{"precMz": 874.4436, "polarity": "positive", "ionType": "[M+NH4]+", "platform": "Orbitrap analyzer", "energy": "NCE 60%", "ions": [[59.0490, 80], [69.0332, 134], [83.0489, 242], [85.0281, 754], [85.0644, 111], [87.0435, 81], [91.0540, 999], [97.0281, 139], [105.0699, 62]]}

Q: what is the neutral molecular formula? C42H64O18
Which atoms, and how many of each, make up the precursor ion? C42H68NO18+
For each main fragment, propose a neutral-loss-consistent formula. 97.0281 C5H5O2+; 91.0540 C7H7+; 87.0435 C4H7O2+; 85.0644 C5H9O+; 85.0281 C4H5O2+; 83.0489 C5H7O+; 69.0332 C4H5O+; 59.0490 C3H7O+
Biosynthetic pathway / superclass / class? Terpenoids > Steroids
Output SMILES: C=C1C(C2=CC(=O)OC2)CCC2(O)C1CC1C2CCC2CC(OC3OC(C)C(OC4OC(COC5OC(CO)C(O)C(O)C5O)C(O)C(O)C4O)C(OC)C3O)CCC21C
Q: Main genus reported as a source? Thevetia
